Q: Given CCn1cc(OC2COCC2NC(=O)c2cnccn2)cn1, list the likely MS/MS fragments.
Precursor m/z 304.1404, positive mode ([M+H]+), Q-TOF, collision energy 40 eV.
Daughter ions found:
79.0300 [100]
80.0504 [20]
97.0401 [41]
106.0406 [14]
107.0245 [52]
107.0609 [14]
108.0812 [14]
113.0712 [30]
125.0715 [70]
126.0915 [11]
135.0555 [28]
151.0869 [11]
153.1032 [16]
174.0667 [30]
176.0823 [20]
181.0977 [34]
